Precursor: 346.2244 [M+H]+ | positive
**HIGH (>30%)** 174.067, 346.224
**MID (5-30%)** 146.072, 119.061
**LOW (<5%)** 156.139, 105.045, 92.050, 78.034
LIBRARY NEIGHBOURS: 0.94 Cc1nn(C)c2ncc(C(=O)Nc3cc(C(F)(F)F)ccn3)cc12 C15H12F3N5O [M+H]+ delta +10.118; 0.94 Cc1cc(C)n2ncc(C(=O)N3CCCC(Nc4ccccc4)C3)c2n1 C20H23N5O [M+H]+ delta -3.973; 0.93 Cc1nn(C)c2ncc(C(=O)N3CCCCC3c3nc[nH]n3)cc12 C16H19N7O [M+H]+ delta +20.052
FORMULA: C18H27N5O2
FRAGMENTS: 174.067 C9H8N3O+; 156.139 C9H18NO+; 146.072 C8H8N3+
SMILES: Cc1nn(C)c2ncc(C(=O)NCC3CN(CC(C)C)CCO3)cc12
INSTRUMENT: Bruker timsTOF Pro 2
COLLISION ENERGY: 20/40/60 eV combined
CCS: 195.4
